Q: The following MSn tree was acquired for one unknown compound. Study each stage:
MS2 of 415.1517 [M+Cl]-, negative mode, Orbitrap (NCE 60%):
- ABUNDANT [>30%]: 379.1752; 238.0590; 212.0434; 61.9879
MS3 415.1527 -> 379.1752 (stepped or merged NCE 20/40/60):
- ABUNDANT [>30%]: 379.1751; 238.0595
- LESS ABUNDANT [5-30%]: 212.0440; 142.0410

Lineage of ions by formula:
C19H23ClF3N4O- -(ClH)-> C19H22F3N4O-
Formula: C19H23F3N4O
Smiles: FC(F)(F)c1nc(NC2CCN(CC3CCCO3)CC2)c2ccccc2n1
